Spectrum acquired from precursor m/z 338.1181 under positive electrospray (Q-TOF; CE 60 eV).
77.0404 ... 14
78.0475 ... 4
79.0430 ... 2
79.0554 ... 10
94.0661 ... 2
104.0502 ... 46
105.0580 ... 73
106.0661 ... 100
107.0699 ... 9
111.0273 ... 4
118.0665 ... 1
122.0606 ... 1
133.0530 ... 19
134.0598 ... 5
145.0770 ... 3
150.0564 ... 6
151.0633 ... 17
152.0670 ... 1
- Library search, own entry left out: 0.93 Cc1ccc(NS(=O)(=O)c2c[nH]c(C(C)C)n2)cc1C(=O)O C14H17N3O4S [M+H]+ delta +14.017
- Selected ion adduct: [M+H]+
- Neutral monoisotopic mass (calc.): 337.1096
- Formulas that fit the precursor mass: C15H19N3O4S (+3.5 ppm), C13H16FN7OS (-3.8 ppm), C11H21FN5O2PS (-8.7 ppm); 67 CHNOPSFCl formulas within 10 ppm
- What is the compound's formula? C15H19N3O4S
- What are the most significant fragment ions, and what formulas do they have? 106.0661 C7H8N+, 105.0580 C7H7N+, 104.0502 C7H6N+
- Substructures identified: carboxylic acid; aniline nitrogen; sulfonamide; benzene ring; imidazole
- Compound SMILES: Cc1c(NS(=O)(=O)c2cn(CC(C)C)cn2)cccc1C(=O)O
